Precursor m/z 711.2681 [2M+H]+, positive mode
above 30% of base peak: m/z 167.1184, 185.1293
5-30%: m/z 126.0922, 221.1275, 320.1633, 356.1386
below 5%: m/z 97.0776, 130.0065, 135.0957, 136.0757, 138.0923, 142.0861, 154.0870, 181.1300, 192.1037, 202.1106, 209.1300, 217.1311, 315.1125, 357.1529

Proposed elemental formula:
C16H22ClN3O4
What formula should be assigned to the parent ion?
C32H45Cl2N6O8+
Candidate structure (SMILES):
CNC(=O)C12CCOCC1CN(C(=O)CCc1c(C)noc1Cl)C2
MS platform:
Bruker timsTOF Pro 2
Collision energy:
60 eV
CCS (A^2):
251.7
